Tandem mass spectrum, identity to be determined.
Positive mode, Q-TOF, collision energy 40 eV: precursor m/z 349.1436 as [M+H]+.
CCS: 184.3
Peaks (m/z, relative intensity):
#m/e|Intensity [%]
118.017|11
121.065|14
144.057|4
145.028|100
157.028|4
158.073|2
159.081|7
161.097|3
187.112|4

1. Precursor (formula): C17H22ClN4O2+
2. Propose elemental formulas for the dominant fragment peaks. 187.112 C13H15O+; 161.097 C11H13O+; 159.081 C11H11O+; 121.065 C8H9O+
3. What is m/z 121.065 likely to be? C8H9O+
4. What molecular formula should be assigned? C17H21ClN4O2
5. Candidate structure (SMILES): c1(OC)ccc(C2(CNc3ncnc(N)c3Cl)CCOCC2)cc1
